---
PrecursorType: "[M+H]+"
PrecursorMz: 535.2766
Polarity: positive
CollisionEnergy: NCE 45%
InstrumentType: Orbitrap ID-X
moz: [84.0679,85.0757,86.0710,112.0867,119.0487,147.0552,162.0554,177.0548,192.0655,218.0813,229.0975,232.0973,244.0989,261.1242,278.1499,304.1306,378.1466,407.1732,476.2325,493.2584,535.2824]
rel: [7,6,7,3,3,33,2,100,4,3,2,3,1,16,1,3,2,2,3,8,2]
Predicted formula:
C27H34N8O4
Which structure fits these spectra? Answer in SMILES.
COC(=O)c1cc(CN2CCN(C(=N)N)CC2)cc(C(=O)N2CCN(C(=O)c3ccc(C(=N)N)cc3)CC2)c1
